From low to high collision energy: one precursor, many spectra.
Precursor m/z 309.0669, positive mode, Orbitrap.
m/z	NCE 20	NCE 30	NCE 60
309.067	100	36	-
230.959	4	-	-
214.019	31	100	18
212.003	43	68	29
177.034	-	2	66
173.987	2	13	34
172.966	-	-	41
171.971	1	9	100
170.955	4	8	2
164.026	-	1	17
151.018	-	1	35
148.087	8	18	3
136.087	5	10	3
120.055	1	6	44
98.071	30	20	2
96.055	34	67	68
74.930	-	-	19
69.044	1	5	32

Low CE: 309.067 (C14H15Cl2N4+) most intense. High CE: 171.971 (C7H4Cl2N+) most intense.
Question: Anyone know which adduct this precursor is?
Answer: [M+H]+
Question: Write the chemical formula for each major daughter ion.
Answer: 214.019 C10H10Cl2N+; 212.003 C10H8Cl2N+; 177.034 C10H8ClN+; 173.987 C7H6Cl2N+; 171.971 C7H4Cl2N+; 164.026 C9H7ClN+; 151.018 C8H6ClN+; 148.087 C8H10N3+
Question: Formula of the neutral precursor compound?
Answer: C14H14Cl2N4
Question: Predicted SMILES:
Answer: Clc1ccc(N2CCC(Nc3cnccn3)C2)cc1Cl
